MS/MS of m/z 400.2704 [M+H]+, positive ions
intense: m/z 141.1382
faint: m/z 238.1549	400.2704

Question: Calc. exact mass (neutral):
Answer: 399.2634
Question: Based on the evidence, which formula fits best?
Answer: C22H33N5O2
Question: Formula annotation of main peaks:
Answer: 141.1382 C8H17N2+
Question: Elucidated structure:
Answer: O=C(CCNC(=O)N1CCC(N2CCCC2)C1)N1CCN(c2ccccc2)CC1
Question: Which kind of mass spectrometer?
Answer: Orbitrap ID-X
Question: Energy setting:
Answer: NCE 20
